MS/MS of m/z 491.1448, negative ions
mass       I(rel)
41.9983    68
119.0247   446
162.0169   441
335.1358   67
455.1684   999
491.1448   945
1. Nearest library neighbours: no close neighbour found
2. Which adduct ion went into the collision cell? [M+Cl]-
3. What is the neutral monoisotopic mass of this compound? 456.1773
4. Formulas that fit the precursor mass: C22H22F6N4 (+1.2 ppm), C20H28F4O7 (-3.8 ppm), C16H33ClF4N4S2 (-3.8 ppm), C24H23F3N4O2 (-4.2 ppm); 121 CHNOPSFCl formulas within 5 ppm
5. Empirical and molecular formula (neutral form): C24H23F3N4O2
6. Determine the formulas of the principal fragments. 455.1684 C24H22F3N4O2-, 162.0169 C6H3F3NO-, 119.0247 C6H3N2O-, 41.9983 CNO-
7. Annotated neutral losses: ClH (hydrogen chloride) to 455.1684
8. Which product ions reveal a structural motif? 41.9983 = cyanate
9. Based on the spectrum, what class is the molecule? Benzylpiperidines
10. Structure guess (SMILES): O=C(Nc1cccnc1)N1CCC(Cc2cccc(Oc3ccc(C(F)(F)F)cn3)c2)CC1
11. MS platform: Orbitrap ID-X, MSn scans merged into one pseudo-MS2
12. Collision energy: merged NCE 15/20/40/60
